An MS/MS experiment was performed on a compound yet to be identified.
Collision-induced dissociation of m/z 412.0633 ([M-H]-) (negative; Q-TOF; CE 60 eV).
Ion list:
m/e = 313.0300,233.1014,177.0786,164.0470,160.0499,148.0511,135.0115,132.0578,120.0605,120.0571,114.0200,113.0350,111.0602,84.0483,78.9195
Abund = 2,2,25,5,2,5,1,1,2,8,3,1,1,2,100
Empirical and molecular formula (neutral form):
C15H20BrN5O4
Proposed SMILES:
CC(=O)NCC(=O)NCC(=O)Nc1cnc(N2CCOCC2)c(Br)c1
